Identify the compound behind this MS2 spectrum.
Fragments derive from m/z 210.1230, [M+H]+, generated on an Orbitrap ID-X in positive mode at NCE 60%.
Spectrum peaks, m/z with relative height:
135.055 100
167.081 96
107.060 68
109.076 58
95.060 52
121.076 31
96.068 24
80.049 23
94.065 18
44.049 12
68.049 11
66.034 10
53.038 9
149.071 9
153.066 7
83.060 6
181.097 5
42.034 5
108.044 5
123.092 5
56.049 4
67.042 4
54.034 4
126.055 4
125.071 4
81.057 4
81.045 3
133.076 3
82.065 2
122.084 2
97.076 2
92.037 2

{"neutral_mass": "209.1164", "precursor_ion": "C10H16N3O2+", "fragments": "167.081 C8H11N2O2+; 135.055 C7H7N2O+; 107.060 C6H7N2+", "formula": "C10H15N3O2", "rdbe": "5", "groups": "ester, methoxy, secondary amine, pyrrolidine, imidazole", "smiles": "COC(=O)C1CNCC1c1cncn1C"}
